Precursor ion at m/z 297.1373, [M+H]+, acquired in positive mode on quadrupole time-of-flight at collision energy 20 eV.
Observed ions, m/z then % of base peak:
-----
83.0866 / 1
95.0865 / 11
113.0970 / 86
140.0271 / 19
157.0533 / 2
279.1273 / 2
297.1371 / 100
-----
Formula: C15H21ClN2O2
Smiles: CCC1(C(=O)NC(C)c2ccc(Cl)cn2)CCOCC1
